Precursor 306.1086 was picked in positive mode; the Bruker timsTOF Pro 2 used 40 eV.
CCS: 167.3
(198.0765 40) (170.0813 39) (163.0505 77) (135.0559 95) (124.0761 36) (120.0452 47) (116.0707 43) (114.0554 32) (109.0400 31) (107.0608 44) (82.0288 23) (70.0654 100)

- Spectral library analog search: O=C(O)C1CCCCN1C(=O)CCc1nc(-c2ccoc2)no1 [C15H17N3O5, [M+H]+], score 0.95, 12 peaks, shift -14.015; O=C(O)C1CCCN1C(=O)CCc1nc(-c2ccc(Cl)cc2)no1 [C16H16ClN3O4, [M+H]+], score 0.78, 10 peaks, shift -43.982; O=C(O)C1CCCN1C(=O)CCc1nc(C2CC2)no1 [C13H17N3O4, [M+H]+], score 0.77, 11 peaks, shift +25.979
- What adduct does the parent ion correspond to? [M+H]+
- If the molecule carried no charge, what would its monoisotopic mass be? 305.1012
- Identify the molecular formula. C14H15N3O5
- Assign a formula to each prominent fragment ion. 163.0505 C8H7N2O2+; 135.0559 C7H7N2O+; 120.0452 C7H6NO+; 107.0608 C6H7N2+; 70.0654 C4H8N+
- Mass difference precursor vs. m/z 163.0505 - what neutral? C6H9NO3
- Which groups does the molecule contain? carboxylic acid; amide; pyrrolidine; furan
- Name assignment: 1-{3-[3-(furan-3-yl)-1,2,4-oxadiazol-5-yl]propanoyl}pyrrolidine-2-carboxylic acid
- Structure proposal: O=C(O)C1CCCN1C(=O)CCc1nc(-c2ccoc2)no1
